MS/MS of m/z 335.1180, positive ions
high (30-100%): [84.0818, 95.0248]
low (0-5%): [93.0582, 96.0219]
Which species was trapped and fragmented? [M+H]+. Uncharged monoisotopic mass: 334.1100. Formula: C15H18N4O3S. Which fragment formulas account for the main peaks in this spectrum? 95.0248 C4H3N2O+; 93.0582 C6H7N+; 84.0818 C5H10N+. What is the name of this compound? N-phenyl-1-(1H-pyrazole-3-carbonyl)piperidine-3-sulfonamide. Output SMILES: O=C(c1cc[nH]n1)N1CCCC(S(=O)(=O)Nc2ccccc2)C1. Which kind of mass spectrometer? Bruker timsTOF Pro 2. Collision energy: 60 eV. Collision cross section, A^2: 172.9.
